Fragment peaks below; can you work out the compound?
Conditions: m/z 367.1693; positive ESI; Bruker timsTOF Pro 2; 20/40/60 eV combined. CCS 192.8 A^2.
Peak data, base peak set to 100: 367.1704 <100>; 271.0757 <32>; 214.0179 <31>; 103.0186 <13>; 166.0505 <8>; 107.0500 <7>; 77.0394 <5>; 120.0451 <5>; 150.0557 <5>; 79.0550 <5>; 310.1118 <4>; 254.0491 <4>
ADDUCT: [M+H]+
NEUTRAL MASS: 366.1613
FRAGMENTS: 271.0757 C11H15N2O4S+; 214.0179 C8H8NO4S+; 150.0557 C8H8NO2+; 120.0451 C7H6NO+; 107.0500 C7H7O+; 103.0186 C7H3O+; 79.0550 C6H7+; 77.0394 C6H5+
DIAGNOSTIC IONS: 77.0394 = phenyl
FORMULA: C18H26N2O4S
NAME: 3-(cyclopropylsulfamoyl)-N-(2,2-dimethylcyclopentyl)-4-methoxybenzamide
SMILES: COc1ccc(C(=O)NC2CCCC2(C)C)cc1S(=O)(=O)NC1CC1
